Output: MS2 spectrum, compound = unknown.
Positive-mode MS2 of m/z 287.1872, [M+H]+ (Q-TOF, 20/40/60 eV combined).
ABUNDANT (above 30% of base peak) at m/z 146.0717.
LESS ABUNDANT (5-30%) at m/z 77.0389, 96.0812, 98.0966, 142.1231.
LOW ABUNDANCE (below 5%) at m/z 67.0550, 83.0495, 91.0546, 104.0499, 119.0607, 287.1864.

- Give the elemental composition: C16H22N4O
- Canonical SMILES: CCOC1CC(CNCc2nncn2-c2ccccc2)C1
